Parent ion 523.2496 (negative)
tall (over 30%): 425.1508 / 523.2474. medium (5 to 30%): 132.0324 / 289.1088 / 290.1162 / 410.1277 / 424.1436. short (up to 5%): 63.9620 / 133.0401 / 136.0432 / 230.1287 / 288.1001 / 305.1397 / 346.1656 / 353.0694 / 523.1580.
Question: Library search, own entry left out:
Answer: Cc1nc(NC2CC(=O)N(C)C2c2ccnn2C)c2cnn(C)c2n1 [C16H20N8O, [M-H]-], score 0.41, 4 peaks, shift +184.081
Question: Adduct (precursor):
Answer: [M-H]-
Question: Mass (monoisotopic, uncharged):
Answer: 524.2570
Question: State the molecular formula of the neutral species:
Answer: C27H36N6O3S
Question: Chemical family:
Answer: Benzenesulfonamides
Question: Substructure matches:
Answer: tertiary amine, aniline nitrogen, sulfonamide, benzene ring, pyrrolidine, pyrimidine
Question: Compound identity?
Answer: Fedratinib
Question: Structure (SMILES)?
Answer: Cc1cnc(Nc2ccc(OCCN3CCCC3)cc2)nc1Nc1cccc(S(=O)(=O)NC(C)(C)C)c1
Question: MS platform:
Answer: Orbitrap ID-X
Question: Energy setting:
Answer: merged NCE 20/45/60
